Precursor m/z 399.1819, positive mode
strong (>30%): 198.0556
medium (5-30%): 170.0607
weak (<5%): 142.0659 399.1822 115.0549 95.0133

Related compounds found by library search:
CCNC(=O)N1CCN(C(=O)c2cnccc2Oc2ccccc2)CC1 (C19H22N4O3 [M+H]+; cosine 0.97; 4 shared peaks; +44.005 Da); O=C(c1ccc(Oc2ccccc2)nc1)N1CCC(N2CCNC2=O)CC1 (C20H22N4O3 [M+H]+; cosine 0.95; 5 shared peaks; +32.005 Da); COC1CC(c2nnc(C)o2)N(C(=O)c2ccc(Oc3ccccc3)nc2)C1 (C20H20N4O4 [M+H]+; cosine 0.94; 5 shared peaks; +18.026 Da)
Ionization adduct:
[M+H]+
Neutral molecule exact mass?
398.1743
Formula:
C24H22N4O2
Inferred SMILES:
O=C(c1ccc(Oc2ccccc2)nc1)N1CCC(c2nc3ccccc3[nH]2)CC1
Which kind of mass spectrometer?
Bruker timsTOF Pro 2
CE:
40 eV
Collision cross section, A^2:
204.0
